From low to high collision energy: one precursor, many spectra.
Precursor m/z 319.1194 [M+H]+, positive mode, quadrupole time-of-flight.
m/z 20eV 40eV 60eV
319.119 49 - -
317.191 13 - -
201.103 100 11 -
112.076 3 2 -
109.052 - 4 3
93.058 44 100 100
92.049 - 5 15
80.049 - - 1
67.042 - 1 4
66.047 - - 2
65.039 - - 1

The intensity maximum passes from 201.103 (C12H13N2O+) at low energy to 93.058 (C6H7N+) at high energy.
Formula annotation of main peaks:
201.103 C12H13N2O+; 93.058 C6H7N+; 92.049 C6H6N+
Proposed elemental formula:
C18H14N4O2
Propose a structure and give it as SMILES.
N#Cc1c[nH]c(C(=O)Nc2cccc(OCc3ccncc3)c2)c1
